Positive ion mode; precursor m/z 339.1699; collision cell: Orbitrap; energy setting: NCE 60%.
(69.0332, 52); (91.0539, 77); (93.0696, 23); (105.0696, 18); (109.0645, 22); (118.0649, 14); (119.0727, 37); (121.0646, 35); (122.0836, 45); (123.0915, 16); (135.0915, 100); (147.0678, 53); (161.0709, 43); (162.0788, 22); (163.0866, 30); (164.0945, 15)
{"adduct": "[M+H]+", "formula": "C20H22N2O3", "smiles": "Cc1ccc(NC(=O)COc2ccccc2C)cc1NC(=O)C1CC1"}
